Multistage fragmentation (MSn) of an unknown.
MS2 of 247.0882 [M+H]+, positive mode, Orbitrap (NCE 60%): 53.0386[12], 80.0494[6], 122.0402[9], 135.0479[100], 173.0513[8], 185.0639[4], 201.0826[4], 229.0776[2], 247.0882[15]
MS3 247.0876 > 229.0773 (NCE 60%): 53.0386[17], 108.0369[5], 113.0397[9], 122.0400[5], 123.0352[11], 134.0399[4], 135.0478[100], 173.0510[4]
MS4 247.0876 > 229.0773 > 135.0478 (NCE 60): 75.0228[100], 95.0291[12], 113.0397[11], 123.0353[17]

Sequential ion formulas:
C13H12FN2O2+ -(H2O)-> C13H10FN2O+
Q: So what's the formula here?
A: C13H11FN2O2
Q: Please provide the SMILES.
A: O=C(O)c1nn(-c2ccccc2F)c2c1CCC2
Q: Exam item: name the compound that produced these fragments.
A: 1-(2-fluorophenyl)-1H,4H,5H,6H-cyclopenta[c]pyrazole-3-carboxylic acid
